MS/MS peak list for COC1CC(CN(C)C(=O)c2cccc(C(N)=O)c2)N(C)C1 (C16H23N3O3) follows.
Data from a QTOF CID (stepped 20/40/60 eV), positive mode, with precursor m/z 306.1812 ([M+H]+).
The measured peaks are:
abundant (over 30%): 128.108 [C7H14NO+],306.182 [C16H24N3O3+]. less abundant (5 to 30%): 94.066 [C6H8N+],96.082 [C6H10N+],148.040 [C8H6NO2+],274.156 [C15H20N3O2+]. low abundance (up to 5%): 80.051 [C5H6N+],81.058 [C5H7N+],82.066 [C5H8N+],92.051 [C6H6N+],103.019 [C7H3O+],120.045 [C7H6NO+].
